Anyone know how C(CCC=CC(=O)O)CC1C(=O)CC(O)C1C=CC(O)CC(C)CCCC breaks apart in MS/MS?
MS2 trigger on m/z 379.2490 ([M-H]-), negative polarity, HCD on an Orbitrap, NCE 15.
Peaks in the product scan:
**Dominant, > 30 %** 233.117 [C14H17O3-] 299.237 [C21H31O-] 343.227 [C22H31O3-]
**Intermediate, 5–30 %** 189.128 [C13H17O-] 361.237 [C22H33O4-] 379.248 [C22H35O5-]
**Minor, ≤ 5 %** 317.248 [C21H33O2-]
